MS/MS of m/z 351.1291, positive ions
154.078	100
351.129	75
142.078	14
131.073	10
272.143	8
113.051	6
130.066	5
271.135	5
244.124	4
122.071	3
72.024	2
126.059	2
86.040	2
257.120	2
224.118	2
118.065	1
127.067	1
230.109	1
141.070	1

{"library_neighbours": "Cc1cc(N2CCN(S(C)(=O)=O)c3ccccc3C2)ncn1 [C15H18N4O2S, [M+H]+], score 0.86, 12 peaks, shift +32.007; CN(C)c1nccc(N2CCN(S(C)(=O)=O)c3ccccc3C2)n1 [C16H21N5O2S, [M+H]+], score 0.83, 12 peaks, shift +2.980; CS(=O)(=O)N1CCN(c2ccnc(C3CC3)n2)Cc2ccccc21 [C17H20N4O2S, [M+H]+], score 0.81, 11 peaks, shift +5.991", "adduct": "[M+H]+", "neutral_mass": "350.1213", "formula": "C16H19FN4O2S", "smiles": "C1CN(c2nc(C)nc(C)c2F)Cc2ccccc2N1S(C)(=O)=O", "instrument": "Bruker timsTOF Pro 2", "collision_energy": "20/40/60 eV combined", "ccs": "169.6"}
